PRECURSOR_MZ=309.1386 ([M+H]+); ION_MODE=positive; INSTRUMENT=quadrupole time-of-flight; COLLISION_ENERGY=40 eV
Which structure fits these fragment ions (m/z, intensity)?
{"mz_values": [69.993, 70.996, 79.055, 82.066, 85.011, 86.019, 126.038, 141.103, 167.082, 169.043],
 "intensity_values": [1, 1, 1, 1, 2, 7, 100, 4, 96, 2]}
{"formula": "C14H20N4O2S", "smiles": "Cc1nc(CNC(=O)Nc2cc(C(C)(C)C)on2)sc1C"}
